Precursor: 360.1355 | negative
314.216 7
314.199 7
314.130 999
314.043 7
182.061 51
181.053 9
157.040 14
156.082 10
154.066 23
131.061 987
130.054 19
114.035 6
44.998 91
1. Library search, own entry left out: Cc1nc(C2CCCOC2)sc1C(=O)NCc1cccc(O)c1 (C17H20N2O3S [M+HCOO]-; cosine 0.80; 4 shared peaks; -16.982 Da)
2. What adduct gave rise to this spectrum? [M+HCOO]-
3. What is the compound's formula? C20H17N3O
4. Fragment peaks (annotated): 314.130 C20H16N3O-; 182.061 C12H8NO-; 131.061 C8H7N2-
5. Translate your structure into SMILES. c1ccc(NC(=O)CCc2ccc3ccccc3n2)c2[nH]ccc12
6. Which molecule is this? N-(1H-indol-7-yl)-3-(quinolin-2-yl)propanamide
7. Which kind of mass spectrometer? Orbitrap ID-X, MSn scans merged into one pseudo-MS2
8. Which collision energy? stepped or merged NCE 15/20/40/60
